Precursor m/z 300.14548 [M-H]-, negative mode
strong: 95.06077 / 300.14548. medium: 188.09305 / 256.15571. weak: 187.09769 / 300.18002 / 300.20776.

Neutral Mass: 301.1539
Candidate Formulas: C8H24FN7S2 (+3.0 ppm), C15H19N5O2 (-3.7 ppm), C13H18F3N5 (+4.4 ppm); 13 CHNOPSFCl formulas within 5 ppm
Formula: C15H19N5O2
Fragments: 256.15571 C14H18N5-, 188.09305 C9H10N5-, 95.06077 C5H7N2-
Neutral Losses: CO2 (carbon dioxide) to 256.15571
Smiles: Cc1cc(C)n(-c2ccc(N3CCCC(C(=O)O)C3)nn2)n1
Instrument: Orbitrap ID-X
Collision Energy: NCE 20/45/60 merged
